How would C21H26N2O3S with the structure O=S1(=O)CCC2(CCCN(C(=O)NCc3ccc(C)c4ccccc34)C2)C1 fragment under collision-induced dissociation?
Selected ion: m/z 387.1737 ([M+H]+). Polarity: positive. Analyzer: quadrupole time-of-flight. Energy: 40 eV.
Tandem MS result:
[
> 107.0867 | 5
> 150.0920 | 4
> 151.0995 | 10
> 152.1073 | 4
> 153.0703 | 2
> 155.0527 | 2
> 155.0860 | 56
> 180.0481 | 3
> 216.0696 | 100
]
CCS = 255.8
